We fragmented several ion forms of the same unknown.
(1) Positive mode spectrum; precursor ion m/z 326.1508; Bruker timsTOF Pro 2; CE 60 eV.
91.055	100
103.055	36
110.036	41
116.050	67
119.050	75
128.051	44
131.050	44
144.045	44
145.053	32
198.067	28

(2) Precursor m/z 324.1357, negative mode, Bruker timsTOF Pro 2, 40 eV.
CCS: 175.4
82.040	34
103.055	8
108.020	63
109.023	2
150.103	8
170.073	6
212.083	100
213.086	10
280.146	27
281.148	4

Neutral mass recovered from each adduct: 325.1435 from 326.1508 as [M+H]+; 325.1430 from 324.1357 as [M-H]-.
1. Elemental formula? C18H19N3O3
2. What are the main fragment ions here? from the [M-H]- precursor, 280.146 C17H18N3O-; 212.083 C12H10N3O-; 108.020 C4H2N3O-; 103.055 C8H7-; 82.040 C3H4N3-
3. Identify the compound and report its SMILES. O=C1OC(C(=O)Nc2ccnn2C2CCCC2)Cc2ccccc21
